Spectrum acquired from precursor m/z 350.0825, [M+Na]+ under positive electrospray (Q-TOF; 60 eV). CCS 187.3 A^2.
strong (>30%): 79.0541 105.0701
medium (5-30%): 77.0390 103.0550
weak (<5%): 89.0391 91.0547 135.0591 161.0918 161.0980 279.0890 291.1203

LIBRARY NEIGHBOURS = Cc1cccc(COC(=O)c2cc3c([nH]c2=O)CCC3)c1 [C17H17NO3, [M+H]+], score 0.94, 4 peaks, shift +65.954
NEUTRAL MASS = 327.0929
FORMULA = C18H17NO3S
SMILES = Cc1cccc(CS(=O)(=O)Cc2cc(-c3ccccc3)on2)c1
NAME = 3-{[(3-methylphenyl)methanesulfonyl]methyl}-5-phenyl-1,2-oxazole
